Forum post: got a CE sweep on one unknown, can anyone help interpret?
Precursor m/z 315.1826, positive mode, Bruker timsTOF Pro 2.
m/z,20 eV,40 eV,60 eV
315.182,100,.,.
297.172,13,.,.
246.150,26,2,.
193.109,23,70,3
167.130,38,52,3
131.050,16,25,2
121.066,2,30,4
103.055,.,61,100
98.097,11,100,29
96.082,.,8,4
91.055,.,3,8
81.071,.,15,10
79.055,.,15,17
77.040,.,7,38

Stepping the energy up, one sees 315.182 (C17H23N4O2+) lose its lead to 103.055 (C8H7+).
adduct: [M+H]+
fragments: 297.172 C17H21N4O+, 246.150 C15H20NO2+, 193.109 C9H13N4O+, 167.130 C8H15N4+, 131.050 C9H7O+, 121.066 C8H9O+, 103.055 C8H7+, 98.097 C6H12N+
formula: C17H22N4O2
smiles: c1ccccc1CC(O)C(=O)N1CCCC(Cn2cncn2)C1
name: (2S)-2-hydroxy-3-phenyl-1-{3-[(1H-1,2,4-triazol-1-yl)methyl]piperidin-1-yl}propan-1-one
